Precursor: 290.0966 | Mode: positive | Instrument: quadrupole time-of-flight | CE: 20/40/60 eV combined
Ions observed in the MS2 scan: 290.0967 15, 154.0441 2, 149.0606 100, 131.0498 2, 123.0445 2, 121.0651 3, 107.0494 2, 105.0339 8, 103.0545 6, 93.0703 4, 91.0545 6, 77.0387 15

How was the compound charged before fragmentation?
[M+H]+
Molecular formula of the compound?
C14H15N3O2S
Identify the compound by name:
3-cyclopropyl-N-[(2,3-dihydro-1,4-benzodioxin-5-yl)methyl]-1,2,4-thiadiazol-5-amine
2D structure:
c1cc(CNc2nc(C3CC3)ns2)c2c(c1)OCCO2
